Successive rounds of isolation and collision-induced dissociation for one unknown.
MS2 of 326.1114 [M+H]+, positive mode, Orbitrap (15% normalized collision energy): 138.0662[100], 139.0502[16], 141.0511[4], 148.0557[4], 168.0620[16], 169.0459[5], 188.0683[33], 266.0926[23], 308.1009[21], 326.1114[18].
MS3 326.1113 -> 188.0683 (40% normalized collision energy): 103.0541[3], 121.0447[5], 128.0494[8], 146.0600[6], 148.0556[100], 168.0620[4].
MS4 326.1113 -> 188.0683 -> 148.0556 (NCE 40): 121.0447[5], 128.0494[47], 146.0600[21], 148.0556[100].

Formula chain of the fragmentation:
C15H15F3N3O2+ -(C6H6N2O2)-> C9H9F3N+ -(F2H2)-> C9H7FN+
Q: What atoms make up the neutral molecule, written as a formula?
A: C15H14F3N3O2
Q: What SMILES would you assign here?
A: Cc1cnc(C(=O)NC(CO)c2ccccc2C(F)(F)F)cn1
